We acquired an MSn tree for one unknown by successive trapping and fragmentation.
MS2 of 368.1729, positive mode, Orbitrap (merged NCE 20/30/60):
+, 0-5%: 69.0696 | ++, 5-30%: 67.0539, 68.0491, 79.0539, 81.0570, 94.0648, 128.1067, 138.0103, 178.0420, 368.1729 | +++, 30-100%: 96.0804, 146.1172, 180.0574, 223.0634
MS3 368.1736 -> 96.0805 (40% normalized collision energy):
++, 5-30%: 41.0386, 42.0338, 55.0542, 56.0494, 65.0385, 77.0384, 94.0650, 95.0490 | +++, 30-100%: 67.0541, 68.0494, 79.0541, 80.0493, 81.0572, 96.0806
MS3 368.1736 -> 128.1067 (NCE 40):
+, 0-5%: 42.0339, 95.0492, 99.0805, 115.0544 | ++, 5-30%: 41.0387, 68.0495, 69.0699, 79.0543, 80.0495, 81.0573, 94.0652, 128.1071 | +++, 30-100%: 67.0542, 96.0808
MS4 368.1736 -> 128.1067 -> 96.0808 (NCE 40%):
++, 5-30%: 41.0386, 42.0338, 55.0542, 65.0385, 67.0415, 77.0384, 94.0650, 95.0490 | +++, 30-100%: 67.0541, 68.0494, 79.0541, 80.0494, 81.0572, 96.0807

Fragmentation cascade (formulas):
C18H27ClN3O3+ -(C12H17ClN2O3)-> C6H10N+
C18H27ClN3O3+ -(C11H13ClN2O2)-> C7H14NO+ -(CH4O)-> C6H10N+
{"adduct": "[M+H]+", "formula": "C18H26ClN3O3", "smiles": "COCC1(O)CCN(C(=O)NC2CCN(c3cccc(Cl)c3)C2)CC1", "name": "N-[1-(3-chlorophenyl)pyrrolidin-3-yl]-4-hydroxy-4-(methoxymethyl)piperidine-1-carboxamide"}
